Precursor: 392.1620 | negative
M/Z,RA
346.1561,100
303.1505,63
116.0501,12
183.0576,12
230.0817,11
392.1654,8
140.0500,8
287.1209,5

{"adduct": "[M+HCOO]-", "formula": "C21H21N3O2", "rdbe": "13", "smiles": "CCn1cc(C(=O)N2Cc3ccccc3CC2C(N)=O)c2ccccc21", "instrument": "Bruker timsTOF Pro 2", "collision_energy": "stepped 20/40/60 eV", "ccs": "195.2"}
